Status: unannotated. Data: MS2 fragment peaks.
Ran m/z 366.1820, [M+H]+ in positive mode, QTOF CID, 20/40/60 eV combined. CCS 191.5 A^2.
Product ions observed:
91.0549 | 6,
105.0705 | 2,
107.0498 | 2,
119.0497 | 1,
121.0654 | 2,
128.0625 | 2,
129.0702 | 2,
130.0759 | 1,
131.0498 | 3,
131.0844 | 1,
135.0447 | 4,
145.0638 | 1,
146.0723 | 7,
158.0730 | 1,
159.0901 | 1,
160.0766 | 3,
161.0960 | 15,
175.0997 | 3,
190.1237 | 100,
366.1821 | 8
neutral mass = 365.1739
precursor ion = C21H24N3O3+
fragments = 190.1237 C12H16NO+; 175.0997 C11H13NO+; 161.0960 C11H13O+; 146.0723 C8H8N3+; 91.0549 C7H7+
diagnostic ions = 91.0549 = benzyl/tropylium
formula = C21H23N3O3
rdbe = 12
groups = methoxy, tertiary amine, benzene ring
smiles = COc1ccc(-c2nc(CN3CCc4cccc(OC)c4CC3)no2)cc1
